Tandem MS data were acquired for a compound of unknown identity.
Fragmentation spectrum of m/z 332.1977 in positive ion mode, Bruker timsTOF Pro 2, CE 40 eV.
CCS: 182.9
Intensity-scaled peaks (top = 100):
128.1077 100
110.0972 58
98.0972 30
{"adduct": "[M+H]+", "formula": "C18H25N3O3", "smiles": "CC1(O)CCCN(CC(=O)N2c3ccccc3NC(=O)C2(C)C)C1"}
